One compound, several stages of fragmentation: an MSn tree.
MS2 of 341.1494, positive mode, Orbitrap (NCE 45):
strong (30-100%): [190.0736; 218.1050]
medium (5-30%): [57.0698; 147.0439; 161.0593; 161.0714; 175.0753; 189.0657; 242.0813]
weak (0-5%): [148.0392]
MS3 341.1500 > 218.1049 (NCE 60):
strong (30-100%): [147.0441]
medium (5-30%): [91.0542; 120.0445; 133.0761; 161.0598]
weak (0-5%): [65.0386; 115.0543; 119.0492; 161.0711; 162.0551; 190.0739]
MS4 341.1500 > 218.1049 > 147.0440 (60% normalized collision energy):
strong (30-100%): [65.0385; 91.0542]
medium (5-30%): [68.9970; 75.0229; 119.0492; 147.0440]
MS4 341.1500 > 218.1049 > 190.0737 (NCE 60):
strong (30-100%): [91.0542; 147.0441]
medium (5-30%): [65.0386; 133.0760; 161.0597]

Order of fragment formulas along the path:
C19H21N2O4+ -(C7H7O2)-> C12H14N2O2+ -(C2H4)-> C10H10N2O2+
Q: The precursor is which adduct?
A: [M+H]+
Q: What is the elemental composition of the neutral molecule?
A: C19H20N2O4
Q: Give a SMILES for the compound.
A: CCOc1ccc(-c2n[nH]c(C)c2Oc2cccc(OC)c2)c(O)c1
